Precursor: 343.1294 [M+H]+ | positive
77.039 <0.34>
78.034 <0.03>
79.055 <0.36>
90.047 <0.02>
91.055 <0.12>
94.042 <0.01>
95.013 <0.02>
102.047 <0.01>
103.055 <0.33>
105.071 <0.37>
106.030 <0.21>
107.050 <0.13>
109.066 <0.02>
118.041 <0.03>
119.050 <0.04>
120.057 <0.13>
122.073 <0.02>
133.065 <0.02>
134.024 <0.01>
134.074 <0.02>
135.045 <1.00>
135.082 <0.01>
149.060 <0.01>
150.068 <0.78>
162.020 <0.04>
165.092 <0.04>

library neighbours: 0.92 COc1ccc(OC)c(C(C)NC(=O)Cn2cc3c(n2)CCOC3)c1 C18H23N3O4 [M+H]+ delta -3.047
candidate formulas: C19H22N2S2 (-0.9 ppm), C18H18N2O5 (+1.6 ppm), C15H25ClF2O2S (-3.1 ppm), C11H16ClFN10 (-3.1 ppm); 76 CHNOPSFCl formulas within 10 ppm
formula: C18H18N2O5
fragments: 150.068 C9H10O2+, 135.045 C8H7O2+, 107.050 C7H7O+, 106.030 C6H4NO+, 105.071 C8H9+, 103.055 C8H7+, 79.055 C6H7+, 77.039 C6H5+
smiles: COc1ccc(OC)c(C(C)NC(=O)c2ncoc2-c2ccco2)c1
instrument: Bruker timsTOF Pro 2
collision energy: 60 eV
ccs: 179.0
